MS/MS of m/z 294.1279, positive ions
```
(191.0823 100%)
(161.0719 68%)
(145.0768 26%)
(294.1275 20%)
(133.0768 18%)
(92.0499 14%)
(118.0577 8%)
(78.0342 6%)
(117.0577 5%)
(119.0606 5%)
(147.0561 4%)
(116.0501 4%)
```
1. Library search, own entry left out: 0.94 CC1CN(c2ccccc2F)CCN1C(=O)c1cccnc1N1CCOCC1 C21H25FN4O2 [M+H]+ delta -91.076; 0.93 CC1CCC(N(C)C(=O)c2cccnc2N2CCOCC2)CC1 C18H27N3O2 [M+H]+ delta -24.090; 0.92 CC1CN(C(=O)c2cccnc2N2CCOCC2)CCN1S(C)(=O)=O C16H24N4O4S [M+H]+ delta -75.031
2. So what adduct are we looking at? [M+H]+
3. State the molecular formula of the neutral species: C14H19N3O2S
4. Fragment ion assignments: 191.0823 C10H11N2O2+; 161.0719 C9H9N2O+; 145.0768 C9H9N2+
5. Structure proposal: C1CN(c2ncccc2C(=O)N2CCSCC2)CCO1
6. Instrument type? Bruker timsTOF Pro 2
7. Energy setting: 20/40/60 eV combined
8. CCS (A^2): 166.7
